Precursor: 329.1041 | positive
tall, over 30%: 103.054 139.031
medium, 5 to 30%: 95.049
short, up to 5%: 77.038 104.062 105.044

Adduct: [M+H]+
Formula: C18H17ClN2O2
Fragments: 139.031 C8H8Cl+, 103.054 C8H7+
Smiles: c1cccc(N2C(=O)CC(NCCc3ccccc3Cl)C2=O)c1
Instrument: Orbitrap ID-X
Collision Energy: NCE 60%
